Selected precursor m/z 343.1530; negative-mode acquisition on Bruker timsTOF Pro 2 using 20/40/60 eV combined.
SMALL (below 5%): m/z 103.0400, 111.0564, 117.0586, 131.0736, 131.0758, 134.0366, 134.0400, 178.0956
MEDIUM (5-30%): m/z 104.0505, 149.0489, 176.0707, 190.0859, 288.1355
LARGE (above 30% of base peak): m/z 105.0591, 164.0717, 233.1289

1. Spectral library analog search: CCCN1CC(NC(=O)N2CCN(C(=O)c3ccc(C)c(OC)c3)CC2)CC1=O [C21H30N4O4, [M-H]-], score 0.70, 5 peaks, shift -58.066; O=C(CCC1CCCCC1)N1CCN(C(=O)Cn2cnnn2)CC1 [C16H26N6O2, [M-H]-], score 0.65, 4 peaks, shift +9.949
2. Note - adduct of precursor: [M-H]-
3. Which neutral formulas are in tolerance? C16H20N6O3 (+1.7 ppm), C21H28S2 (-8.6 ppm), C11H18F2N10O (-8.8 ppm); 58 CHNOPSFCl formulas within 10 ppm
4. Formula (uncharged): C16H20N6O3
5. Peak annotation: 149.0489 C6H5N4O-, 131.0758 C9H9N-, 117.0586 C8H7N-, 105.0591 C7H7N-, 104.0505 C7H6N-
6. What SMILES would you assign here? COC(=O)c1ccc(N2CCN(C(=O)Cn3cnnn3)C(C)C2)cc1
7. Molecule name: methyl 4-{3-methyl-4-[2-(1H-1,2,3,4-tetrazol-1-yl)acetyl]piperazin-1-yl}benzoate
